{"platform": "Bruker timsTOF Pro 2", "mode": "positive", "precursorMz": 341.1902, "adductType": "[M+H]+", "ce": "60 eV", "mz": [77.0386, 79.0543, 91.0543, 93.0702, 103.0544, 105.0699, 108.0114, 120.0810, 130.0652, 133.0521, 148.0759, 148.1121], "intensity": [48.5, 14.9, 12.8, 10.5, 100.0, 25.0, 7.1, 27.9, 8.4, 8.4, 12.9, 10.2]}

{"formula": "C17H28N2O3S", "smiles": "CC(C(=O)NC(C)C(C)(C)C)c1ccc(S(=O)(=O)N(C)C)cc1"}
